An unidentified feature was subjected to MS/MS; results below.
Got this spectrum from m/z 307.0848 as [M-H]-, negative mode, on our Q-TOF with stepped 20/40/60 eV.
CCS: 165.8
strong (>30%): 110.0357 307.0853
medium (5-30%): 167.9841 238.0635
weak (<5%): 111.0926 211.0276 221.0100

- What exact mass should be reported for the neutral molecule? 308.0919
- Assign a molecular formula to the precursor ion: C11H14F3N4OS-
- Label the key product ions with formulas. 238.0635 C8H11F3N3S-, 211.0276 C5H6F3N4S-, 167.9841 C3HF3N3S-, 111.0926 C6H11N2-
- How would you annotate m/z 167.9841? C3HF3N3S-
- What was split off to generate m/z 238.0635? C3H3NO
- Neutral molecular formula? C11H15F3N4OS
- Note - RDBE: 5
- List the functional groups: lactam, piperazine, trifluoromethyl
- Give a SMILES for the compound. CC(C)CC1C(=O)NCCN1c1nc(C(F)(F)F)ns1
